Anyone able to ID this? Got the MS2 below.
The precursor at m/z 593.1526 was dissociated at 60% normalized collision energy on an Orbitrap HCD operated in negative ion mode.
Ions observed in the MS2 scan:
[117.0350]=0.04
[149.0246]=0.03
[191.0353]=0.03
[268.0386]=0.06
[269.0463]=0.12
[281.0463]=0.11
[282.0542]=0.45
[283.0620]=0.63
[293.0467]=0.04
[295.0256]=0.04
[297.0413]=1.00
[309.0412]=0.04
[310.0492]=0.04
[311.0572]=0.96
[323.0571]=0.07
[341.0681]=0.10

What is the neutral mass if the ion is [M-H]-? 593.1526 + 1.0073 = 594.1599 Da.
Of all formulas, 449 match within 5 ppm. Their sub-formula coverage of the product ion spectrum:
C25H34F3N2O5PS2 0.0 ppm, 100%
C29H31Cl2F3N4S 0.0 ppm, 100%
C28H26N4O11 +0.1 ppm, 100%
C32H26F4N2O3S -0.3 ppm, 100%
C27H30O15 +2.4 ppm, 100%
Tied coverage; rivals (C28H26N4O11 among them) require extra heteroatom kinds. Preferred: C27H30O15, +2.4 ppm, RDBE 13.
Which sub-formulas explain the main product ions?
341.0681 C18H13O7-, loss of C9H16O8
311.0572 C17H11O6-, loss of C10H18O9
297.0413 C16H9O6-, loss of C11H20O9
283.0620 C16H11O5-, loss of C11H18O10
282.0542 C16H10O5-, loss of C11H19O10
281.0463 C16H9O5-, loss of C11H20O10
269.0463 C15H9O5-, loss of C12H20O10
Possible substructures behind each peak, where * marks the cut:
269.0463 *Oc1cc2oc(-c3ccc(O)cc3)cc(=O)c2c(O)c1*
The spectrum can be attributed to Saponarin, C27H30O15, O=c1cc(-c2ccc(O)cc2)oc2cc(OC3OC(CO)C(O)C(O)C3O)c(C3OC(CO)C(O)C(O)C3O)c(O)c12.
Which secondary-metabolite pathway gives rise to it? Shikimates and Phenylpropanoids; Flavonoids
Where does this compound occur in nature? Plagiomnium cuspidatum, Hordeum vulgare, Bryonia dioica and 1 more
